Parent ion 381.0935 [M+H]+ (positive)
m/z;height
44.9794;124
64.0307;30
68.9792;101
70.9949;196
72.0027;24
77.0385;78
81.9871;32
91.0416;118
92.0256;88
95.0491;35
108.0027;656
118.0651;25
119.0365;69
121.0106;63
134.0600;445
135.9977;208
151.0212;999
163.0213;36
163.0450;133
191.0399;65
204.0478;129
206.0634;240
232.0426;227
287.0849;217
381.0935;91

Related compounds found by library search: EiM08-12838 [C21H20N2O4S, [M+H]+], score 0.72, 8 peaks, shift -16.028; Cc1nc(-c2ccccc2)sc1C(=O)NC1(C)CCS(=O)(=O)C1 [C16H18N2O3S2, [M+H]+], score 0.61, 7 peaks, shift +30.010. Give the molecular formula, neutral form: C17H20N2O4S2. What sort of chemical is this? Organic acids and derivatives > Carboxylic acids and derivatives > Amino acids, peptides, and analogues. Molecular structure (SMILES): COc1cccc(-c2nc(C)c(C(=O)NC(CCSC)C(=O)O)s2)c1. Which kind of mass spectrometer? Orbitrap ID-X, MSn scans merged into one pseudo-MS2. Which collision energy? merged NCE 20/40/45/60.
